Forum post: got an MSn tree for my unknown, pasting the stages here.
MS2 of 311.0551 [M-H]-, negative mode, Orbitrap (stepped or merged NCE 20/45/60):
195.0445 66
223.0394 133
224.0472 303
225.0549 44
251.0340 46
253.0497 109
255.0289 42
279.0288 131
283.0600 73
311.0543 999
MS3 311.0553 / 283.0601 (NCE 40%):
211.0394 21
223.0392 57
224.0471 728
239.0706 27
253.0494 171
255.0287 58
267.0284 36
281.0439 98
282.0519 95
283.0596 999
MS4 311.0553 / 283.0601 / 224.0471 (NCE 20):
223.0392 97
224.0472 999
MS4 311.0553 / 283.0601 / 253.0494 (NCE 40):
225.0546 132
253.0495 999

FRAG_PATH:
C17H11O6-, minus CO gives C16H11O5-, minus C2H3O2 gives C14H8O3-
C17H11O6-, minus CO gives C16H11O5-, minus CH2O gives C15H9O4-
Formula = C17H12O6
Smiles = COC(=O)c1c(O)cc2c(c1C)C(=O)c1c(O)cccc1C2=O
Name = aloesaponarin I
